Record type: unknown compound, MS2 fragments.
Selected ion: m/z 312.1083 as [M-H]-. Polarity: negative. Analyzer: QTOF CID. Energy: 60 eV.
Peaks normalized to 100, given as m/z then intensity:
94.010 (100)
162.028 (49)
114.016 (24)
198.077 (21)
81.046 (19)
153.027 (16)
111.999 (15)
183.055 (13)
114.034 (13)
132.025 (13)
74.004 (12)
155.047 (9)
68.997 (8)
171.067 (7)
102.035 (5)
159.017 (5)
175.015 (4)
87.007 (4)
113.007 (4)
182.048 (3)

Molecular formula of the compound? C13H14F3N5O. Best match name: N-[(2S,3S)-2-(1-methyl-1H-pyrazol-5-yl)oxolan-3-yl]-6-(trifluoromethyl)pyridazin-3-amine. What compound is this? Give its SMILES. Cn1nccc1C1OCCC1Nc1ccc(C(F)(F)F)nn1.
